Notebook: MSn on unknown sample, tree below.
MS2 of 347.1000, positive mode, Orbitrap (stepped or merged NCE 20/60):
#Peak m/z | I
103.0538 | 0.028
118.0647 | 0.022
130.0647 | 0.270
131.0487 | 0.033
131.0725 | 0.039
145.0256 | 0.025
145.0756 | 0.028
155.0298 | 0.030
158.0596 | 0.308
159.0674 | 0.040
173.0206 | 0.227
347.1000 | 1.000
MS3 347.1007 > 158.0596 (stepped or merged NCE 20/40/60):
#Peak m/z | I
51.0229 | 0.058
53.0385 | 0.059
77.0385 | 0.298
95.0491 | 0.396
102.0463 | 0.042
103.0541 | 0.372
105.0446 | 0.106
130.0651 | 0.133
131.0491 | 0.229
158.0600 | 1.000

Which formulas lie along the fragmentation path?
C18H14F3N2O2+ -(C8H6F3NO)-> C10H8NO+
1. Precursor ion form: [M+H]+
2. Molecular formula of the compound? C18H13F3N2O2
3. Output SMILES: c1(C(F)(F)F)cccc(C(=O)NCc2ccc(-c3ccco3)nc2)c1
